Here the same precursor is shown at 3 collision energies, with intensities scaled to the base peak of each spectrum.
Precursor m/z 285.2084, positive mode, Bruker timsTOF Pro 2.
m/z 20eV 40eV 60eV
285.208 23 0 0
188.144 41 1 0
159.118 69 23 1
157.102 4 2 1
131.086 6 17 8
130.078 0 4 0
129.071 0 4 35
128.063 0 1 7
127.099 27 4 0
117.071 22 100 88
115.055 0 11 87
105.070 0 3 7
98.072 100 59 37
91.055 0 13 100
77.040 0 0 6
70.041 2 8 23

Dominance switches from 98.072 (C4H8N3+) to 91.055 (C7H7+) across the collision energy range.
- State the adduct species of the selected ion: [M+H]+
- Annotate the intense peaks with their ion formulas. 188.144 C13H18N+; 159.118 C12H15+; 131.086 C10H11+; 129.071 C10H9+; 127.099 C5H11N4+; 117.071 C9H9+; 115.055 C9H7+; 98.072 C4H8N3+
- Anyone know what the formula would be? C17H24N4
- Write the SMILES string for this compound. CCn1cnnc1CNC1CC(c2ccccc2)C1(C)C
